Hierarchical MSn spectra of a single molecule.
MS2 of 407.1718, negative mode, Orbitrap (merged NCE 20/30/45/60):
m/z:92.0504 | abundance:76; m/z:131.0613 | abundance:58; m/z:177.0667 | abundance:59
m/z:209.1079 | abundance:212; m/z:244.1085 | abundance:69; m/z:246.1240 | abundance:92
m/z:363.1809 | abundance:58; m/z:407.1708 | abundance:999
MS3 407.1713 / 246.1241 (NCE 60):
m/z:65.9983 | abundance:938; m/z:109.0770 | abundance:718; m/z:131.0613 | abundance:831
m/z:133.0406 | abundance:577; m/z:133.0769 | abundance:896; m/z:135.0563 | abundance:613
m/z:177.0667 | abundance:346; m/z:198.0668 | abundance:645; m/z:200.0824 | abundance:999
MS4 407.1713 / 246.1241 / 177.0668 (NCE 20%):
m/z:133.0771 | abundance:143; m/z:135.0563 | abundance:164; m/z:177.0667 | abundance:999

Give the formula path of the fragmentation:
C22H23N4O4-, minus C9H7NO2 gives C13H16N3O2-
Question: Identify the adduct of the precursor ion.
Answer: [M-H]-
Question: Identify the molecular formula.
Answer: C22H24N4O4
Question: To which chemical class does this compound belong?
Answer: Pyridopyrimidines
Question: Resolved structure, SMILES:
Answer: Cc1cc(C(C)Nc2ccccc2C(=O)O)c2nc(N3CCOCC3)cc(=O)n2c1
